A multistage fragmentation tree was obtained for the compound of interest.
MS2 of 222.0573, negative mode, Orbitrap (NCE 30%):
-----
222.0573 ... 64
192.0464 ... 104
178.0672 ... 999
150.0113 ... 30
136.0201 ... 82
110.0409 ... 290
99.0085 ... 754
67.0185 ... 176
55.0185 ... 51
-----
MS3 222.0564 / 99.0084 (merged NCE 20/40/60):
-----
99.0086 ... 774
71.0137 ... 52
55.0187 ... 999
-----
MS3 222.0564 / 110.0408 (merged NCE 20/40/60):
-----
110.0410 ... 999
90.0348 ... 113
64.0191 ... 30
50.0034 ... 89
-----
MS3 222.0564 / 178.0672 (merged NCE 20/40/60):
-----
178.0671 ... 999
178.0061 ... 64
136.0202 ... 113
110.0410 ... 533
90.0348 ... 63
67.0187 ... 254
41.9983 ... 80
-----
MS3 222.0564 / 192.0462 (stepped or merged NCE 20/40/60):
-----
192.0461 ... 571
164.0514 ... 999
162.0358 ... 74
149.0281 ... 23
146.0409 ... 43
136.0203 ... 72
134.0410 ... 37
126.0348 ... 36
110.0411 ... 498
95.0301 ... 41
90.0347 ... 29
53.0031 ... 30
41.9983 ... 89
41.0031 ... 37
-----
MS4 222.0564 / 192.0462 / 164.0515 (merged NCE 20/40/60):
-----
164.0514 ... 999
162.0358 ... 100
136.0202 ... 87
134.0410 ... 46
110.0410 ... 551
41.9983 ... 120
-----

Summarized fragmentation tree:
C11H9FNO3-, minus C7H6FN gives C4H3O3-
C11H9FNO3-, minus C5H4O3 gives C6H5FN-
C11H9FNO3-, minus CO2 gives C10H9FNO-
C11H9FNO3-, minus CH2O gives C10H7FNO2-, minus CO gives C9H7FNO-
What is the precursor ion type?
[M-H]-
Deduce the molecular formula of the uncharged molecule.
C11H10FNO3
Inferred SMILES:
O=C(O)C1CC(=O)N(c2ccc(F)cc2)C1
